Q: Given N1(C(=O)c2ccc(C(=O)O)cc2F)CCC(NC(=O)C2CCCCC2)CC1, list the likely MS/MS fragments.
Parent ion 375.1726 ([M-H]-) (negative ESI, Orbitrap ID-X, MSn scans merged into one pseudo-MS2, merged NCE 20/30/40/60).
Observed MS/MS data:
41.9984,255
67.0302,43
95.0252,165
95.0304,53
120.0456,227
121.0296,24
125.0973,23
126.0925,266
127.0766,56
146.0610,41
152.1082,24
156.0455,52
171.0566,292
173.0720,499
180.1394,28
230.1187,592
283.1450,1000
311.1768,313
331.1828,294
375.1729,192
